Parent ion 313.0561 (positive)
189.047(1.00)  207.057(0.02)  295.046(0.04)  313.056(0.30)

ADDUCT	[M+H]+
FORMULA	C15H9FN4OS
FRAGMENTS	295.046 C15H8FN4S+; 189.047 C10H6FN2O+
RDBE	13
GROUPS	amide, nitrile, benzene ring, thiophene, pyrazole, aryl fluoride
SMILES	c1ccc(F)c(-n2ccc(C(=O)Nc3sccc3C#N)n2)c1
NAME	N-(3-cyanothiophen-2-yl)-1-(2-fluorophenyl)-1H-pyrazole-3-carboxamide
INSTRUMENT	Bruker timsTOF Pro 2
COLLISION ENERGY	20 eV
CCS	171.7
